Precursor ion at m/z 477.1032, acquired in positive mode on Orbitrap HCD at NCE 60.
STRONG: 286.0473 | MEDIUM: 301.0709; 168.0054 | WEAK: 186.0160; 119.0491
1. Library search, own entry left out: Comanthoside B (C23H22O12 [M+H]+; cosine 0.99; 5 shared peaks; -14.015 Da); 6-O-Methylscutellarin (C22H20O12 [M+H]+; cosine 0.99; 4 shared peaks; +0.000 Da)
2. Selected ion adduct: [M+H]+
3. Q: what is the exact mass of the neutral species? 476.0955
4. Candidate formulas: C22H20O12 (+0.9 ppm), C17H21ClN4O10 (+2.7 ppm), C20H17FN4O9 (-4.3 ppm); 233 CHNOPSFCl formulas within 5 ppm
5. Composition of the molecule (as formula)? C22H20O12
6. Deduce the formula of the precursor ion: C22H21O12+
7. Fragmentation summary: 301.0709 C16H13O6+, 286.0473 C15H10O6+
8. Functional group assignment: carboxylic acid, phenol, alcohol, methoxy, glycoside, benzene ring
9. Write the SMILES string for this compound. COc1c(OC2OC(C(=O)O)C(O)C(O)C2O)cc2oc(-c3ccccc3O)cc(=O)c2c1O
